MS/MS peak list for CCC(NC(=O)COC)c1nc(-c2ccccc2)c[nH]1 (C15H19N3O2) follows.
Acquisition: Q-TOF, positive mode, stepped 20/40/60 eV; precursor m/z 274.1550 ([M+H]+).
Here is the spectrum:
Large, 30-100%: [185.108 [C12H13N2+], 118.065]
Medium, 5-30%: [91.055, 274.156 [C15H20N3O2+], 117.058, 144.069 [C9H8N2+]]
Small, 0-5%: [145.076 [C9H9N2+], 157.076 [C10H9N2+]]
Collision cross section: 168.0
